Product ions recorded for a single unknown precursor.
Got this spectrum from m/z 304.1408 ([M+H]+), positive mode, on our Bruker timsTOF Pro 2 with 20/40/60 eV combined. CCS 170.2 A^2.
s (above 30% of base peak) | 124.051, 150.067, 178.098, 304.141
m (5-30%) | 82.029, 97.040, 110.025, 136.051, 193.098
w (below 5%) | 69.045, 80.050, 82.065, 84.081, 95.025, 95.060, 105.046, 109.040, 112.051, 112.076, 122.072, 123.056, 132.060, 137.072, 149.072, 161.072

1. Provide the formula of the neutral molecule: C14H17N5O3
2. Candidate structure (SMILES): Cc1cc(C(=O)NC2CCCN(c3ncc[nH]c3=O)C2)on1
